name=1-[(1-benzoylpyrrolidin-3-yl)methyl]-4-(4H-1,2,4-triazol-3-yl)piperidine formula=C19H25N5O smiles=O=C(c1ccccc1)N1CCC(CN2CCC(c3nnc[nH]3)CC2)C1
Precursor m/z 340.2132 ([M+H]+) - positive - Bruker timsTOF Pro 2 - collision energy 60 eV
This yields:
strong (>30%): 77.0395 [C6H5+] 105.0340 [C7H5O+] 122.0719 [C6H8N3+]
medium (5-30%): 96.0812 [C6H10N+] 165.1142 [C8H13N4+]
weak (<5%): 78.0347 [C5H4N+] 95.0611 [C5H7N2+] 107.0482 [C7H7O+]
Collision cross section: 182.8
